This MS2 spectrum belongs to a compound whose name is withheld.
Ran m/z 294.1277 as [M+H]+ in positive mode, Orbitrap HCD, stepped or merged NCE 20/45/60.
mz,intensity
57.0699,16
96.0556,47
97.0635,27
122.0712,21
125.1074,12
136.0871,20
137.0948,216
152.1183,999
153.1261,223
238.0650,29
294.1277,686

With [M+H]+ as the ion type, we get M = 294.1277 - 1.0073 = 293.1204.
Accurate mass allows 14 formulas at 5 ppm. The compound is C14H19N3O2S (+2.1 ppm, 7 rings plus double bonds).
Sub-formulas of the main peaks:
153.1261 C8H15N3+, loss of C6H5O2S
152.1183 C8H14N3+, loss of C6H6O2S
137.0948 C7H11N3+, loss of C7H9O2S
96.0556 C4H6N3+, loss of C10H14O2S
Fragment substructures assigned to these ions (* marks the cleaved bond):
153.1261 *Nc1cc(C(C)(C)C)nn1C
152.1183 *Nc1cc(C(C)(C)C)nn1C
96.0556 *Nc1cc(*)nn1C
Here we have N-(3-tert-butyl-1-methyl-1H-pyrazol-5-yl)benzenesulfonamide, C14H19N3O2S, whose SMILES is Cn1nc(C(C)(C)C)cc1NS(=O)(=O)c1ccccc1.
